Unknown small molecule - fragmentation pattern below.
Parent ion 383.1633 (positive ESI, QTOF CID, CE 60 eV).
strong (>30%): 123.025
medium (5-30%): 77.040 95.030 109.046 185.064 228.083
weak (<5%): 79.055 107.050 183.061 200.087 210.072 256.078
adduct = [M+H]+
neutral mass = 382.1554
precursor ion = C19H20FN6O2+
fragments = 228.083 C14H11FNO+, 123.025 C7H4FO+, 95.030 C6H4F+
diagnostic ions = 109.046 = fluorobenzyl
formula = C19H19FN6O2
rdbe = 13
groups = amide; benzene ring; aryl fluoride
smiles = Cc1ccc(C(=O)NC(C)c2nnnn2C)cc1NC(=O)c1ccccc1F
